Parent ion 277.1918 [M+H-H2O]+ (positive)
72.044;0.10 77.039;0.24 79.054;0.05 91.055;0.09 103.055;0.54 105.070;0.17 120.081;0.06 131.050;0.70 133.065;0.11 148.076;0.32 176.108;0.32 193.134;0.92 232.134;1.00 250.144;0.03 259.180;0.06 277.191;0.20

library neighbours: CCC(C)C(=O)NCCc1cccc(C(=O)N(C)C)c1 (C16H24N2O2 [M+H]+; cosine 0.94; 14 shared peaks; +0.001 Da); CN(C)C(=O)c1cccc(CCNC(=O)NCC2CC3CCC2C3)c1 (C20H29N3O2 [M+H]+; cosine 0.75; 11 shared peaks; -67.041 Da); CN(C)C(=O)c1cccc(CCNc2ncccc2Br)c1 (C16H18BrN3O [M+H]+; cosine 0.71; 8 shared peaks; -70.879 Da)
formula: C16H26N2O3
smiles: COC1CCCCN(CC(=O)N2CCC(C)=C(C)C2)C1=O
instrument: Bruker timsTOF Pro 2
collision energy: stepped 20/40/60 eV
ccs: 163.4
